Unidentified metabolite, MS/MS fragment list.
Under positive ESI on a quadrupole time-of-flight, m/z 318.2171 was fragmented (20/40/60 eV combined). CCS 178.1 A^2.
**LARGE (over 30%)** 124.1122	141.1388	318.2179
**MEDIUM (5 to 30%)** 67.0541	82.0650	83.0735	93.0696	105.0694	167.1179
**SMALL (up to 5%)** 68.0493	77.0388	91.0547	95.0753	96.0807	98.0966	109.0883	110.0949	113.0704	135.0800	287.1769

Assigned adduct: [M+H]+. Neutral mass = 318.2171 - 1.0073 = 317.2098 Da.
Candidates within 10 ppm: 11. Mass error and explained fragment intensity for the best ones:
C13H28ClN7 +1.1 ppm, 89%
C18H27N3O2 -1.6 ppm, 98%
C11H24FN9O +3.3 ppm, 98%
C11H27N9S -3.7 ppm, 98%
C14H23N9 +6.9 ppm, 98%
C18H27N3O2 and C14H23N9 explain the fragments about equally well. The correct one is C18H27N3O2 (-1.6 ppm, RDBE 7).
Fragment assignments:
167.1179 C9H15N2O+, loss of C9H13NO
141.1388 C8H17N2+, loss of C10H11NO2
124.1122 C8H14N+, loss of C10H14N2O2
105.0694 C8H9+, loss of C10H19N3O2
93.0696 C7H9+, loss of C11H19N3O2
82.0650 C5H8N+, loss of C13H20N2O2
67.0541 C5H7+, loss of C13H21N3O2
Possible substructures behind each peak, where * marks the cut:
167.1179 *C(=O)NC1CC2CCC(C1)N2C
141.1388 *NC1CC2CCC(C1)N2C
124.1122 *C1CC2CCC(C1)N2C
82.0650 *C1CCC(*)N1C
Assigned: 1-{[4-(2-hydroxyethyl)phenyl]methyl}-3-{8-methyl-8-azabicyclo[3.2.1]octan-3-yl}urea / C18H27N3O2 / CN1C2CCC1CC(NC(=O)NCc1ccc(CCO)cc1)C2
